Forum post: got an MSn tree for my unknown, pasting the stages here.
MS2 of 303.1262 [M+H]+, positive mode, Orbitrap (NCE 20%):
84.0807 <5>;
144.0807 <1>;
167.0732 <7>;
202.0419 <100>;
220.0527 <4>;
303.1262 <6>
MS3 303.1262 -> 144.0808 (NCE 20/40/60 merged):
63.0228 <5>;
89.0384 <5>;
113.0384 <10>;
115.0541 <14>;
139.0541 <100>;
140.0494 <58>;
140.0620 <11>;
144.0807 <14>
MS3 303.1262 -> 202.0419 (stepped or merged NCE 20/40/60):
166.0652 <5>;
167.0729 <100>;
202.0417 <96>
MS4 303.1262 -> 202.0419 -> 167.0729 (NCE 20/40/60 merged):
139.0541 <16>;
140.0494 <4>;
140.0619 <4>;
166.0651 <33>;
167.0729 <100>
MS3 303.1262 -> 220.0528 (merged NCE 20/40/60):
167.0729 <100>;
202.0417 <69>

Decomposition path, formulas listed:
C17H20ClN2O+ -(C7H10ClNO)-> C10H10N+
C17H20ClN2O+ -(C5H11NO)-> C12H9ClN+ -(Cl)-> C12H9N+
C17H20ClN2O+ -(C5H9N)-> C12H11ClNO+
Question: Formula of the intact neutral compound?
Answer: C17H19ClN2O
Question: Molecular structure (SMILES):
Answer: Clc1ccc(C(OC2CCNCC2)c2ccccn2)cc1
